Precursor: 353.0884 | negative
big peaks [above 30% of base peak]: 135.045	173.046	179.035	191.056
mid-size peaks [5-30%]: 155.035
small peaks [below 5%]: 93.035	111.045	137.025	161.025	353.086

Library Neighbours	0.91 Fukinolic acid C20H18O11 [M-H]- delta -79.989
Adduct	[M-H]-
Formula	C16H18O9
Diagnostic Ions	191.056 = quinate; 179.035 = caffeate
Np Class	Shikimates and Phenylpropanoids; Phenylpropanoids (C6-C3)
Groups	carboxylic acid; ester; phenol; alcohol; benzene ring
Smiles	O=C(C=Cc1ccc(O)c(O)c1)OC1C(O)CC(O)(C(=O)O)CC1O
Reported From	Prunus domestica, Morus alba, Cynara cardunculus, Coffea canephora and others
Instrument	Orbitrap ID-X
Collision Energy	NCE 30%
